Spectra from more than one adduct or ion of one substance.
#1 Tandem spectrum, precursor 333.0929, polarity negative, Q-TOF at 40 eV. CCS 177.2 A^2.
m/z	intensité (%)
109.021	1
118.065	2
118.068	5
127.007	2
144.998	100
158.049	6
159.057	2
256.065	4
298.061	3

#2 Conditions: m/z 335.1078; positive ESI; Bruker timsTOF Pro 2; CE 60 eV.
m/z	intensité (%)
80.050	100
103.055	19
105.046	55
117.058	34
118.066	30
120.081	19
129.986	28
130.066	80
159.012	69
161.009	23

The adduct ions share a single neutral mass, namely 334.1002 from 333.0929 as [M-H]-; 334.1005 from 335.1078 as [M+H]+.
- What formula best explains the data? C16H16ClFN4O
- Note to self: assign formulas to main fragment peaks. from the [M+H]+ precursor, 159.012 C6H5ClFN2+, 129.986 C5H2ClFN+, 120.081 C8H10N+, 118.066 C8H8N+, 80.050 C5H6N+
- Report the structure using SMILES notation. CN1C(=O)CC(CNc2ncc(Cl)cc2F)C1c1ccncc1
